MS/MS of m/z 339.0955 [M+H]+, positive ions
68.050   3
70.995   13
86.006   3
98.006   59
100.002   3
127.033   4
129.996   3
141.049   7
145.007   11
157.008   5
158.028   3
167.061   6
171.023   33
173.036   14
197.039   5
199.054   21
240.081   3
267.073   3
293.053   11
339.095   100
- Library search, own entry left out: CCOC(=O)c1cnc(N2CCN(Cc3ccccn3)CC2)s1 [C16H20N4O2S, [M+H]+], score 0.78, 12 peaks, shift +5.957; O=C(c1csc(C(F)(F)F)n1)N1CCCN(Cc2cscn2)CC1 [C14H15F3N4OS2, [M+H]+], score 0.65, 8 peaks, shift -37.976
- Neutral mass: 338.0871
- Formula: C14H18N4O2S2
- Peak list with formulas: 293.053 C12H13N4OS2+; 199.054 C8H11N2O2S+; 157.008 C5H5N2O2S+; 141.049 C6H9N2S+; 98.006 C4H4NS+
- Which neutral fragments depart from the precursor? C2H6O (ethanol) to 293.053
- Suggested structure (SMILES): CCOC(=O)c1cnc(N2CCN(Cc3cscn3)CC2)s1
- Instrument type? Bruker timsTOF Pro 2
- Collision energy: 20/40/60 eV combined
- Collision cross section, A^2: 183.7
